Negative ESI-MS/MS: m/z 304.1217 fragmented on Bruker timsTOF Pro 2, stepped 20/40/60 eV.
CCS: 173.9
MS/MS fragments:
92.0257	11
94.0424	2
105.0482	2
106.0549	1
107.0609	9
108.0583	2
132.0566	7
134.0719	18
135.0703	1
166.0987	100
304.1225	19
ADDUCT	[M-H]-
FORMULA	C16H20ClN3O
NAME	2-[(2S,4R)-1-[2-(3-chlorophenyl)ethyl]-4-methoxypyrrolidin-2-yl]-1H-imidazole
SMILES	COC1CC(c2ncc[nH]2)N(CCc2cccc(Cl)c2)C1
